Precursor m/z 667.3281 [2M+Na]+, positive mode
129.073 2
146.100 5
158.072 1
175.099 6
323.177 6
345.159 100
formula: C17H23FN2O3
smiles: CC(C)(C)C(=O)Nc1ccc(F)c(C(=O)NC2CCCOC2)c1
name: 5-(2,2-dimethylpropanamido)-2-fluoro-N-(oxan-3-yl)benzamide
instrument: Bruker timsTOF Pro 2
collision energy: 40 eV
ccs: 256.6
